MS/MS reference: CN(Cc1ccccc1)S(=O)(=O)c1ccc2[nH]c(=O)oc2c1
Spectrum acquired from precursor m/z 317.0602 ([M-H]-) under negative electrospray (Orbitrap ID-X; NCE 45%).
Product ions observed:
<pre>
41.998  3
65.998  4
68.014  12
81.021  6
109.016  4
120.009  3
133.016  100
134.024  4
136.003  5
149.011  56
161.035  3
162.043  6
196.978  8
317.060  4
</pre>
